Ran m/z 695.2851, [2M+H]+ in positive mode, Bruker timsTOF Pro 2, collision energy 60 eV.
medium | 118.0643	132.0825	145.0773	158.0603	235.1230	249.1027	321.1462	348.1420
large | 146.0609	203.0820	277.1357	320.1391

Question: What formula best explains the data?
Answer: C19H17N5O2
Question: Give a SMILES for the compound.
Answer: Cc1cccc(-n2cc(C(=O)N3CCNC(=O)c4ccccc43)nn2)c1
